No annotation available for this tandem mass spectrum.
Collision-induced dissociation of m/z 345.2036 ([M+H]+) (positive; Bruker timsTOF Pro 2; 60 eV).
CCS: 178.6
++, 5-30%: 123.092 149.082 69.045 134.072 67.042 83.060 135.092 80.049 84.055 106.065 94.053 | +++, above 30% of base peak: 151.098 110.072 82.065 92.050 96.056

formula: C17H24N6O2
smiles: COCCN(Cc1ccccn1)C(=O)C1Cn2c(C)nnc2CN1C
